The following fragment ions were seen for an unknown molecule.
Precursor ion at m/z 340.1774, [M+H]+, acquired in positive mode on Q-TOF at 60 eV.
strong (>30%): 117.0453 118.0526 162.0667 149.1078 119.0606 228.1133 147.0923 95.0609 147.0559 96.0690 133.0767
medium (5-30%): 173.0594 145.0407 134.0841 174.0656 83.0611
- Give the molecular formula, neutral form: C18H21N5O2
- So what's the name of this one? N-[(1-methyl-1H-imidazol-2-yl)(oxan-4-yl)methyl]imidazo[1,2-a]pyridine-6-carboxamide
- Structure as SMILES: n1(C)ccnc1C(NC(=O)c1ccc2nccn2c1)C1CCOCC1
